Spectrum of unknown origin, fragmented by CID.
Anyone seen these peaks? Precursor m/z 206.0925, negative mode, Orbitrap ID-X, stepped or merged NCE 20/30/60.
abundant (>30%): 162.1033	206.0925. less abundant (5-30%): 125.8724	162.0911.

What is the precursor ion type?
[M-H]-
What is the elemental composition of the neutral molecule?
C10H13N3O2
Best-matching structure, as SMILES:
O=C(O)C1CCN(c2cnccn2)CC1
